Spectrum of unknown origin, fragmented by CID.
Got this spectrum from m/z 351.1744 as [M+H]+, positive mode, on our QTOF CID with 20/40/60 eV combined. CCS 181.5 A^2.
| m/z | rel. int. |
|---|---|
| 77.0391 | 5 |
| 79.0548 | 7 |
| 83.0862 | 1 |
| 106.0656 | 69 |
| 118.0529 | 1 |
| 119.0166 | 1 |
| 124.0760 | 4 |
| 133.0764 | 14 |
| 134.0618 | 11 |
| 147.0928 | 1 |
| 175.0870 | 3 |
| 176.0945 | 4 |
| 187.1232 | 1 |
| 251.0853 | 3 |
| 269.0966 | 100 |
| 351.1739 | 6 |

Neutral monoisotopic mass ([M+H]+): 351.1744 - 1.0073 = 350.1671 Da
Of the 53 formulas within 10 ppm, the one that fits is C18H26N2O3S (+2.0 ppm, RDBE 7).
Fragment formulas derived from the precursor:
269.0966 C12H17N2O3S+, loss of C6H10
134.0618 C5H12NOS+, loss of C13H15NO2
133.0764 C8H9N2+, loss of C10H18O3S
106.0656 C7H8N+, loss of C11H19NO3S
79.0548 C6H7+, loss of C12H20N2O3S
Portions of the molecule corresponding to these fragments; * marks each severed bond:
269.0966 *N(C(=O)c1cc(CC)ccn1)C1CCS(=O)(=O)C1
106.0656 *c1cc(CC)ccn1
So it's CCc1ccnc(C(=O)N(C2CCCCC2)C2CCS(=O)(=O)C2)c1, which fits C18H26N2O3S.
